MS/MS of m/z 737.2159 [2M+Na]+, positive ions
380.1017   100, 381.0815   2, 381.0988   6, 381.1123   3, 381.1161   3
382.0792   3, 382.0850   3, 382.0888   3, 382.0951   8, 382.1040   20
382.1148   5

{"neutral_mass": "357.1132", "formula": "C20H20ClNO3", "rdbe": "11", "instrument": "Bruker timsTOF Pro 2", "collision_energy": "40 eV", "ccs": "281.1"}
